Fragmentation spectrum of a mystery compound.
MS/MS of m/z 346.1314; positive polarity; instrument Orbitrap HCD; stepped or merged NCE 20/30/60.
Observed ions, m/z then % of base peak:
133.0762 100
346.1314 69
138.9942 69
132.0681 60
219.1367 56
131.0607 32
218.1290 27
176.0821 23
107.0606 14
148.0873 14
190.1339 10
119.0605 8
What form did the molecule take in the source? [M+H]+. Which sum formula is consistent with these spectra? C18H20ClN3O2. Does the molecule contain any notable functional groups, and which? amide, benzene ring, pyridine, aryl chloride. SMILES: CC(C)(Oc1ccc(Cl)cc1)C(=O)NC1CN(c2ccccn2)C1. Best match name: 2-(4-chlorophenoxy)-2-methyl-N-[1-(pyridin-2-yl)azetidin-3-yl]propanamide.
